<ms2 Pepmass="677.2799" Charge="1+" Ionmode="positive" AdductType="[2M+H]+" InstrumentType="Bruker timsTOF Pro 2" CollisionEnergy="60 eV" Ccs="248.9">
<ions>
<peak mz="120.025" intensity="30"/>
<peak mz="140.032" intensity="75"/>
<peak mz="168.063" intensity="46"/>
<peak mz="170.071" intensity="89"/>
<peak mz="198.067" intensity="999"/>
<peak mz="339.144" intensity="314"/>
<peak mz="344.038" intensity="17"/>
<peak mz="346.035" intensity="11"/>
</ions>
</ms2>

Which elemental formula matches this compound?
C16H17F3N4O
What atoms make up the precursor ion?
C32H35F6N8O2+
SMILES:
CCN(CCC(F)(F)F)C(=O)c1cccc(Nc2cnccn2)c1
